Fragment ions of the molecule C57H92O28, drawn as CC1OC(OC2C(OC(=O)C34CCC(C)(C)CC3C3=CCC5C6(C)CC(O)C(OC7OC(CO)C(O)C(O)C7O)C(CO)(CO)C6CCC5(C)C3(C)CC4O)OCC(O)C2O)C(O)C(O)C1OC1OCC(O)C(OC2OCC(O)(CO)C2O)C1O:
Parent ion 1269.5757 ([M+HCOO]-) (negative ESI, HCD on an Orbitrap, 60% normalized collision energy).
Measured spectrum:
s > 30 %: 71.0132; 73.0289; 85.0288; 89.0238; 101.0237; 113.0238; 115.0394; 131.0342; 143.0342
m 5–30 %: 59.0133; 99.0082; 391.3000
